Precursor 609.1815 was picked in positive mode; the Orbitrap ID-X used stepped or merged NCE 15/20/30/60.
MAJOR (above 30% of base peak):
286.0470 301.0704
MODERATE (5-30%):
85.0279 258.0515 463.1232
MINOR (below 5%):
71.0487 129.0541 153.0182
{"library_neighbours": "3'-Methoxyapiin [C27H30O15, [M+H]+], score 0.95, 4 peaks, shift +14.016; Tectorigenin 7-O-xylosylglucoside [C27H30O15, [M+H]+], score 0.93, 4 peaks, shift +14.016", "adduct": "[M+H]+", "neutral_mass": "608.1741", "candidate_formulas": "C28H32O15 (+0.2 ppm), C33H26ClFN6O3 (+0.5 ppm), C25H38ClF4O6PS (-1.5 ppm), C34H32F3O3PS (-3.2 ppm), C28H40ClF2O4PS2 (-3.3 ppm); 467 CHNOPSFCl formulas within 5 ppm", "formula": "C28H32O15", "fragments": "463.1232 C22H23O11+, 301.0704 C16H13O6+, 286.0470 C15H10O6+, 258.0515 C14H10O5+, 85.0279 C4H5O2+", "rdbe": "13", "class": "Flavonoid glycosides", "name": "diosmin", "smiles": "COc1ccc(-c2cc(=O)c3c(O)cc(OC4OC(COC5OC(C)C(O)C(O)C5O)C(O)C(O)C4O)cc3o2)cc1O", "reported_from": "Citrus reticulata, Citrus deliciosa, Pratia nummularia, Mentha x piperita and 17 more"}
